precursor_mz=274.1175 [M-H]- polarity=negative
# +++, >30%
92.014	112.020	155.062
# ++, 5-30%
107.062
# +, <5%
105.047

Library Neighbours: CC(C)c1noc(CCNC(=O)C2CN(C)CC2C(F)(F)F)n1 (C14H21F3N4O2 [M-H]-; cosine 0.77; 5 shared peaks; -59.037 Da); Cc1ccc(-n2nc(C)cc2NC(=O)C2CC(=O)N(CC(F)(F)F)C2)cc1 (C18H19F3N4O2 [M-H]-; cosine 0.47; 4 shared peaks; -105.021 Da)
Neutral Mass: 275.1245
Formula: C12H16F3N3O
Fragments: 155.062 C7H8FN2O-
Groups: amide, tertiary amine, pyrrolidine, trifluoromethyl
Smiles: CN1CC(C(=O)NCc2ccc[nH]2)C(C(F)(F)F)C1
Name: (3S,4S)-1-methyl-N-[(1H-pyrrol-2-yl)methyl]-4-(trifluoromethyl)pyrrolidine-3-carboxamide
Instrument: Bruker timsTOF Pro 2
Collision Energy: 40 eV
Ccs: 157.1
